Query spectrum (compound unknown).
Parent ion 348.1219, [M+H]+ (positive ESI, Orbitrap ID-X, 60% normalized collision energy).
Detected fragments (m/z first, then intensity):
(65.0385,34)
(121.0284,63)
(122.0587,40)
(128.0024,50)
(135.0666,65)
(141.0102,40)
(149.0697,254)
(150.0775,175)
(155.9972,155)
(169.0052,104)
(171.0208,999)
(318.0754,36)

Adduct [M+H]+ -> M = 348.1219 - 1.0073 = 347.1146 Da
Of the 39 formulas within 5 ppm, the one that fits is C16H18ClN5O2 (-0.8 ppm, RDBE 10).
Fragment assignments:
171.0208 C8H8ClO2+, loss of C8H11N5
169.0052 C8H6ClO2+, loss of C8H13N5
155.9972 C7H5ClO2+, loss of C9H14N5
150.0775 C6H8N5+, loss of C10H11ClO2
149.0697 C6H7N5+, loss of C10H12ClO2
141.0102 C7H6ClO+, loss of C9H13N5O
135.0666 C6H7N4+, loss of C10H12ClNO2
128.0024 C6H5ClO+, loss of C10H14N5O
121.0284 C7H5O2+, loss of C9H14ClN5
Structural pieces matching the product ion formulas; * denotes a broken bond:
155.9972 *Oc1c(Cl)cc(*)cc1OC
150.0775 *Nc1ccc2nc(C)nn2n1
149.0697 *Nc1ccc2nc(C)nn2n1
141.0102 *c1cc(Cl)c(*)c(OC)c1
We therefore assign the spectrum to CCOc1c(Cl)cc(CNc2ccc3nc(C)nn3n2)cc1OC, a compound of formula C16H18ClN5O2.
